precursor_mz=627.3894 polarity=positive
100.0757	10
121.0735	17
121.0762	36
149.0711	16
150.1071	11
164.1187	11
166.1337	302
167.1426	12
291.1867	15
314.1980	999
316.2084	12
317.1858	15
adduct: [2M+H]+
formula: C17H23N5O
fragments: 314.1980 C17H24N5O+, 166.1337 C9H16N3+, 121.0762 C7H9N2+
smiles: O=C(C1CCc2[nH]ncc2C1)N1CCC(Cc2ncc[nH]2)CC1
instrument: Bruker timsTOF Pro 2
collision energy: 20/40/60 eV combined
ccs: 243.6
